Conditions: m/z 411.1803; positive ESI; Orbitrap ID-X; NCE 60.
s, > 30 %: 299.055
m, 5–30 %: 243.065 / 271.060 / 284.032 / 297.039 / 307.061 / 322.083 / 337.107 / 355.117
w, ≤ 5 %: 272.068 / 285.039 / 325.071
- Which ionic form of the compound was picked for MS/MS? [M+H]+
- exact_mass_neutral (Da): 410.1729
- Assign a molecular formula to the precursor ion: C24H27O6+
- Propose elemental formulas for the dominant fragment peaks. 355.117 C20H19O6+; 299.055 C16H11O6+; 284.032 C15H8O6+; 271.060 C15H11O5+; 243.065 C14H11O4+
- Label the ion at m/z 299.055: C16H11O6+
- Identify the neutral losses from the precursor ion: C4H8 (butene) to 355.117
- Formula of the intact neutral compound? C24H26O6
- Rings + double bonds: 12
- Class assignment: Organoheterocyclic compounds > Benzopyrans
- Substructures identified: phenol, methoxy, benzene ring, prenyl
- Title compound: 3-isomangostin
- Predicted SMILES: COc1c(O)cc2oc3cc4c(c(O)c3c(=O)c2c1CC=C(C)C)CCC(C)(C)O4
- What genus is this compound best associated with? Garcinia
